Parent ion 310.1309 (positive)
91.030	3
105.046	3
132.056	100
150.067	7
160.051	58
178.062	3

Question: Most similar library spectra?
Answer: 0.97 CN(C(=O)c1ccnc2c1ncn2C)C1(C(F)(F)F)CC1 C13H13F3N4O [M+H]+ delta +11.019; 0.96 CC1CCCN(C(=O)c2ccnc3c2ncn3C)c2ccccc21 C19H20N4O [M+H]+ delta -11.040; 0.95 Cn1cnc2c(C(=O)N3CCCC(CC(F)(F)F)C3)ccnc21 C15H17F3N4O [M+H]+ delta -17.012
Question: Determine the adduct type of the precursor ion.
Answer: [M+H]+
Question: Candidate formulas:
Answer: C16H15N5O2 (+3.4 ppm), C11H15F4N5O (+7.6 ppm), C15H19NO6 (+7.7 ppm), C13H16F5N3 (-9.1 ppm); 32 CHNOPSFCl formulas within 10 ppm
Question: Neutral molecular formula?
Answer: C16H15N5O2
Question: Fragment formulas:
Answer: 160.051 C8H6N3O+; 132.056 C7H6N3+
Question: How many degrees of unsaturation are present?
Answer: 12
Question: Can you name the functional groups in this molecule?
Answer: amide, pyridine, imidazole
Question: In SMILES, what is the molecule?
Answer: CC1CN(C(=O)c2ccnc3c2ncn3C)c2cccnc2O1
Question: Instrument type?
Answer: Bruker timsTOF Pro 2
Question: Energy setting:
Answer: 40 eV
Question: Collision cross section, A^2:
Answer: 168.9
